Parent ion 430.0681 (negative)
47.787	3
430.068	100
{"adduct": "[M-H]-", "formula": "C20H15F2N3O4S", "precursor_ion": "C20H14F2N3O4S-", "instrument": "Orbitrap ID-X", "collision_energy": "20% (normalized)"}
